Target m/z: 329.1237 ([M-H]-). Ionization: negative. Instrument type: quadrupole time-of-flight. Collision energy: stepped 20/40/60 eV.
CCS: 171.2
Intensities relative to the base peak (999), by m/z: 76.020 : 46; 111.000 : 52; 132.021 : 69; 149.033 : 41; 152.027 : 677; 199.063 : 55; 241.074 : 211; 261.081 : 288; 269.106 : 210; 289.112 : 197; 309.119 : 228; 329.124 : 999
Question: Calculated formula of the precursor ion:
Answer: C14H16F3N4O2-
Question: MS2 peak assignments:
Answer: 309.119 C14H15F2N4O2-, 289.112 C14H14FN4O2-, 269.106 C14H13N4O2-, 261.081 C12H10FN4O2-, 152.027 C6H3FN3O-
Question: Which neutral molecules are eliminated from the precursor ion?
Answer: FH (hydrogen fluoride) to 309.119
Question: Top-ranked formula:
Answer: C14H17F3N4O2
Question: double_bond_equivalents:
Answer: 7
Question: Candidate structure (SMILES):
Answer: Cc1[nH]nc(C(F)(F)F)c1C(=O)NC1CCC(=O)NC12CCC2
Question: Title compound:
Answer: 5-methyl-N-{6-oxo-5-azaspiro[3.5]nonan-9-yl}-3-(trifluoromethyl)-1H-pyrazole-4-carboxamide
